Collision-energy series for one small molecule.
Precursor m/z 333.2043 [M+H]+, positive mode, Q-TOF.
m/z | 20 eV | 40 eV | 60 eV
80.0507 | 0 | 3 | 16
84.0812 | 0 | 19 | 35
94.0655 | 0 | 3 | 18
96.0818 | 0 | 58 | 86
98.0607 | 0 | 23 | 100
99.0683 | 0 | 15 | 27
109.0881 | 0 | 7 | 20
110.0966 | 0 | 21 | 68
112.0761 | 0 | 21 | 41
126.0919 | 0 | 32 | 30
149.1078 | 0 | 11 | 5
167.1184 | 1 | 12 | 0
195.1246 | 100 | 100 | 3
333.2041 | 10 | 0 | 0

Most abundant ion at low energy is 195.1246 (C9H15N4O+); at high energy it is 98.0607 (C5H8NO+).
Note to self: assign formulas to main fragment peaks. 195.1246 C9H15N4O+; 126.0919 C7H12NO+; 112.0761 C6H10NO+; 110.0966 C7H12N+; 109.0881 C7H11N+; 98.0607 C5H8NO+; 96.0818 C6H10N+; 94.0655 C6H8N+. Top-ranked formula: C16H24N6O2. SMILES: OC1(Cn2ccnn2)CCCN(Cc2nc(C3CCCC3)no2)C1.
